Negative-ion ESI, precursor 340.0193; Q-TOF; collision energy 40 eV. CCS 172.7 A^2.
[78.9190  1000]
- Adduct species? [M-H]-
- Based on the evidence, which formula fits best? C14H16BrNO4
- Which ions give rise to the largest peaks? 78.9190 Br-
- Write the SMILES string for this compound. COc1ccc(Br)c(C(=O)NC2(C(=O)O)CCCC2)c1
